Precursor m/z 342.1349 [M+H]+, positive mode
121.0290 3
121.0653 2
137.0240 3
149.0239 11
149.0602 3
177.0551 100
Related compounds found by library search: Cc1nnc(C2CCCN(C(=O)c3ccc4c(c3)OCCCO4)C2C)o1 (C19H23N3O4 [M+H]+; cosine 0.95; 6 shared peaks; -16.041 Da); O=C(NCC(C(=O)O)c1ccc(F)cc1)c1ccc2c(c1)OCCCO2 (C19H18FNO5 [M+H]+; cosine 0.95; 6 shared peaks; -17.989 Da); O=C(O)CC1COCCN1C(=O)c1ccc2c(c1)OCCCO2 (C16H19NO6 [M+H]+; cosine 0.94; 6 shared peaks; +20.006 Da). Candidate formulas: C11H24ClN5O3S (-3.6 ppm), C19H19NO5 (+3.8 ppm), C14H19F4NO4 (+7.6 ppm), C15H21FN3O3P (-8.3 ppm); 55 CHNOPSFCl formulas within 10 ppm. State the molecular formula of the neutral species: C19H19NO5. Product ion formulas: 177.0551 C10H9O3+, 149.0239 C8H5O3+, 137.0240 C7H5O3+. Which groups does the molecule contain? carboxylic acid; amide; benzene ring. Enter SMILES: O=C(NCC(C(=O)O)c1ccccc1)c1ccc2c(c1)OCCCO2. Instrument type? Bruker timsTOF Pro 2. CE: 40 eV. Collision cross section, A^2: 181.2.
